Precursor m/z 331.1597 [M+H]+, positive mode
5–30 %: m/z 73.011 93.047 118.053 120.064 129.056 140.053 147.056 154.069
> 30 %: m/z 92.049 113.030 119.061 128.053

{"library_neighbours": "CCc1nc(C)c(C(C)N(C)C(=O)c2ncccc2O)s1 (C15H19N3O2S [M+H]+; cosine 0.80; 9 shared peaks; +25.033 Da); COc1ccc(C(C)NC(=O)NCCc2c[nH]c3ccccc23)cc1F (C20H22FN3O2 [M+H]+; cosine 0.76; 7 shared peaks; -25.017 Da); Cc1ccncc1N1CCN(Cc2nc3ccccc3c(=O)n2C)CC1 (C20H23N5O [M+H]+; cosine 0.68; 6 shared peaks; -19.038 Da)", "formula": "C17H22N4OS", "name": "2-cyclopropyl-N-[1-(2-ethyl-4-methyl-1,3-thiazol-5-yl)ethyl]-N-methylpyrimidine-5-carboxamide", "smiles": "CCc1nc(C)c(C(C)N(C)C(=O)c2cnc(C3CC3)nc2)s1", "instrument": "Bruker timsTOF Pro 2", "collision_energy": "60 eV", "ccs": "188.0"}
